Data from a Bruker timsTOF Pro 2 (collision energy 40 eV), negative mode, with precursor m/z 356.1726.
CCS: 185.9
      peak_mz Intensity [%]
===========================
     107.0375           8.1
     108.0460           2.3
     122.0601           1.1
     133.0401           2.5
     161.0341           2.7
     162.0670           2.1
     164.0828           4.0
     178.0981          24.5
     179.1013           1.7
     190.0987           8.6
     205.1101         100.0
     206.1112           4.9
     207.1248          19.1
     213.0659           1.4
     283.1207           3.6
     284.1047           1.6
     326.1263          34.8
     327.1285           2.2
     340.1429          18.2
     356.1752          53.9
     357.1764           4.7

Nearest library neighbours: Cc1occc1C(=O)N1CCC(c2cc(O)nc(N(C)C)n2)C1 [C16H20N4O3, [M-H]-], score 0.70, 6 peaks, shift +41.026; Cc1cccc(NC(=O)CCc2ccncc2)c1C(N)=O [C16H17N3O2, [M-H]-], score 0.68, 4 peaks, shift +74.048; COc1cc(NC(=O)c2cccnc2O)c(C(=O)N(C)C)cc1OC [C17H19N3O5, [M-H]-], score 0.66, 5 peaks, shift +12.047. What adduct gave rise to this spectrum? [M-H]-. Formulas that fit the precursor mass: C18H23N5O3 (-0.6 ppm), C12H29Cl2N7O (-3.3 ppm), C11H28FN7OS2 (+5.0 ppm); 45 CHNOPSFCl formulas within 10 ppm. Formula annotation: C18H23N5O3. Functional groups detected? amide; methoxy; pyridine; pyrrolidine; pyrimidine. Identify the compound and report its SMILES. COc1cncc(C(=O)N2CCC(c3cc(O)nc(N(C)C)n3)C2)c1C.
